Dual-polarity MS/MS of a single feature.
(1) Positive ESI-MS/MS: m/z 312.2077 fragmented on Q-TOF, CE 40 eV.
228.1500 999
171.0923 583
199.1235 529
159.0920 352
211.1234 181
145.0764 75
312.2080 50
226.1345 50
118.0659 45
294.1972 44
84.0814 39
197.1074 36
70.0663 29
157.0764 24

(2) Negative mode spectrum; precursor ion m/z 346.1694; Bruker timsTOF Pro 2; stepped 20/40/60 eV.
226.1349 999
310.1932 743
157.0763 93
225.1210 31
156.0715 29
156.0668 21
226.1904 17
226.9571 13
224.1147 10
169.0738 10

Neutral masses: 311.2004 from 312.2077 as [M+H]+; 311.2000 from 346.1694 as [M+Cl]-.
What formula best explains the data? C19H25N3O
Fragment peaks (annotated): from the [M+Cl]- precursor, 310.1932 C19H24N3O-, 226.1349 C14H16N3-, 157.0763 C10H9N2-
What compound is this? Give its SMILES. CC(C)CC(=O)N1CCCC(c2nc(-c3ccccc3)c[nH]2)C1
